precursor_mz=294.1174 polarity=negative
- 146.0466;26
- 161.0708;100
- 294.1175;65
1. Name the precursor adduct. [M-H]-
2. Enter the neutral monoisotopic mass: 295.1245
3. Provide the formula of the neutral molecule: C13H15F2N5O
4. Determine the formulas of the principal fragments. 146.0466 C6H4N5-
5. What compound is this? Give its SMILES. CCNc1cnc(-c2noc(CC3CC(F)(F)C3)n2)cn1
6. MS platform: Bruker timsTOF Pro 2
7. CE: 20 eV
8. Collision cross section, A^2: 174.2
